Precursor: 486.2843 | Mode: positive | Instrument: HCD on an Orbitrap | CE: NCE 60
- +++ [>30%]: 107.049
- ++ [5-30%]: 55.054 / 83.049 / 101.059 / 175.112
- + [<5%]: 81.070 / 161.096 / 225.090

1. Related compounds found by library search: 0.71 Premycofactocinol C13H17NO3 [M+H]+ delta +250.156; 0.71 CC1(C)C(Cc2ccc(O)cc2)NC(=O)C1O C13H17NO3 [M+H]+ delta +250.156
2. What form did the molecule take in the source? [M+NH4]+
3. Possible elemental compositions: C28H36O6 (-1.5 ppm), C12H35F2N10O5P (+1.5 ppm), C15H34FN10O4P (+4.0 ppm), C23H40Cl2F2N2O (+4.1 ppm), C16H33F5N6O4 (+4.5 ppm); 69 CHNOPSFCl formulas within 5 ppm
4. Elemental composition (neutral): C28H36O6
5. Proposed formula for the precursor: C28H40NO6+
6. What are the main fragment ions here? 225.090 C15H13O2+; 175.112 C12H15O+; 161.096 C11H13O+; 101.059 C5H9O2+; 83.049 C5H7O+; 81.070 C6H9+; 55.054 C4H7+
7. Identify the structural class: Benzenoids > Benzene and substituted derivatives > Diphenylmethanes
8. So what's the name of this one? clinofibrate
9. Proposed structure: CCC(C)(Oc1ccc(C2(c3ccc(OC(C)(CC)C(=O)O)cc3)CCCCC2)cc1)C(=O)O
